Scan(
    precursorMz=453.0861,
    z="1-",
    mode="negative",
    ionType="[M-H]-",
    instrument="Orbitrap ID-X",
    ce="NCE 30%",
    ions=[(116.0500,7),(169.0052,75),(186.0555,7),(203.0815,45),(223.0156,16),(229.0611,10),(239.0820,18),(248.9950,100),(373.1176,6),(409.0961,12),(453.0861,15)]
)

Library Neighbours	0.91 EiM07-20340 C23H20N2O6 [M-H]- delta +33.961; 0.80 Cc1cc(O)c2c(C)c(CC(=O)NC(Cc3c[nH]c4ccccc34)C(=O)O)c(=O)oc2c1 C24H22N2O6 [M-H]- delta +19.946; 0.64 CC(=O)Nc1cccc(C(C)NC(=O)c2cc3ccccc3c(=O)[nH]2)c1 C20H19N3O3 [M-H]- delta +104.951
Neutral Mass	454.0932
Formula	C23H19ClN2O6
Class	Organic acids and derivatives / Carboxylic acids and derivatives
Groups	carboxylic acid; amide; phenol; benzene ring; indole; aryl chloride
Smiles	Cc1c(CC(=O)NC(Cc2c[nH]c3ccccc23)C(=O)O)c(=O)oc2cc(O)c(Cl)cc12
